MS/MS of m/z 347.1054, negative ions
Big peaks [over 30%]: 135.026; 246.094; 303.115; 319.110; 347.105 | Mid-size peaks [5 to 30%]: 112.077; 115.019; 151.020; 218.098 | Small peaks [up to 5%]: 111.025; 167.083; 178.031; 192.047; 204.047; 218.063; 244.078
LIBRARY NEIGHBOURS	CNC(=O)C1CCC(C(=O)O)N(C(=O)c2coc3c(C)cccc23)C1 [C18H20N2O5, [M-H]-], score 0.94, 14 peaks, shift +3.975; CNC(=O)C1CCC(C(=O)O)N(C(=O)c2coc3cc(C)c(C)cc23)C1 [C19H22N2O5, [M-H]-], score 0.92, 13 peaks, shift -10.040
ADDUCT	[M-H]-
NEUTRAL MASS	348.1121
FORMULA	C17H17FN2O5
FRAGMENTS	303.115 C16H16FN2O3-, 246.094 C14H13FNO2-, 135.026 C8H4FO-
NEUTRAL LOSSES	CO2 (carbon dioxide) to 303.115
SMILES	CNC(=O)C1CCC(C(=O)O)N(C(=O)c2coc3ccc(F)cc23)C1
INSTRUMENT	Bruker timsTOF Pro 2
COLLISION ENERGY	stepped 20/40/60 eV
CCS	179.2
